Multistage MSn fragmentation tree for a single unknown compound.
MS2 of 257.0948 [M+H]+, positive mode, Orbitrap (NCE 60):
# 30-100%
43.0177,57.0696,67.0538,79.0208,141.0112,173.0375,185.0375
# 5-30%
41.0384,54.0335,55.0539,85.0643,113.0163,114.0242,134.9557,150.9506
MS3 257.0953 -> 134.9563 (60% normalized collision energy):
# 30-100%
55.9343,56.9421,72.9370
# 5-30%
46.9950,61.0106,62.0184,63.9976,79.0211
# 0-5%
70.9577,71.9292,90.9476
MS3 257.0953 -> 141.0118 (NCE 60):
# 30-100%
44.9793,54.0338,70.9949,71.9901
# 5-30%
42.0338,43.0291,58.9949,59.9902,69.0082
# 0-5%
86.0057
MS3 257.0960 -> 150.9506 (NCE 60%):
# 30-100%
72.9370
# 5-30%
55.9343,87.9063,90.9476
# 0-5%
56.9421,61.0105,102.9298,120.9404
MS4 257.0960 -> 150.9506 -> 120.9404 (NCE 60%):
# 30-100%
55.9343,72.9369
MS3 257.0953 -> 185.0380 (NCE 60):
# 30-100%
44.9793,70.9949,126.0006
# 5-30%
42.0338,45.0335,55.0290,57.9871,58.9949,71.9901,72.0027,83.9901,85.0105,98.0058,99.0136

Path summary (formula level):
C11H17N2O3S+ -(C6H12O2)-> C5H5N2OS+
C11H17N2O3S+ -(C4H8O)-> C7H9N2O2S+
{"formula": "C11H16N2O3S", "smiles": "COC(=O)c1sc(NCC2CCCO2)nc1C"}
